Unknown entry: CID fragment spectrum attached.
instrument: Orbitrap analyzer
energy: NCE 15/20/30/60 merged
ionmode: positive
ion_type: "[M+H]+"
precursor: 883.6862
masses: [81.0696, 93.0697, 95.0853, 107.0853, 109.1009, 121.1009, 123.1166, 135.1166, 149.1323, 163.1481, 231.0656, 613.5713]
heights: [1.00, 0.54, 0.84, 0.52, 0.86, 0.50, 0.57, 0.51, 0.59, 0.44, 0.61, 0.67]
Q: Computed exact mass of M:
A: 882.6796
Q: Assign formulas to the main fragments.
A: 149.1323 C11H17+; 135.1166 C10H15+; 123.1166 C9H15+; 121.1009 C9H13+; 109.1009 C8H13+; 107.0853 C8H11+; 81.0696 C6H9+
Q: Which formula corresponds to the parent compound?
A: C51H94O11
Q: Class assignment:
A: Polyterpenoids
Q: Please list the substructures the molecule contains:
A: alcohol; glycoside; prenyl
Q: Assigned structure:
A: CC(C)=CCCC(C)(O)CCCC(C)(O)CCCC(C)(O)CCCC(C)(O)CCCC(C)(O)CCCC(C)=CCCC(C)=CCCC(C)=CCOC1OC(CO)C(O)C(O)C1O
